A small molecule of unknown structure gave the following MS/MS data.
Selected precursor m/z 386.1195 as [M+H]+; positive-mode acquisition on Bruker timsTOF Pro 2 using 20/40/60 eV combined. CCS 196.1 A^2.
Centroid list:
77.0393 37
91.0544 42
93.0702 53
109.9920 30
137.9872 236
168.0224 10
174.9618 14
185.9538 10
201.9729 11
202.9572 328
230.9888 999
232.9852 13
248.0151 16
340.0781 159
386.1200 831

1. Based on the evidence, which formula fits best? C18H24ClNO4S
2. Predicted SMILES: CCOC1CC2(CCN(C(=O)c3cc(S(=O)(=O)CC)ccc3Cl)C2)C1
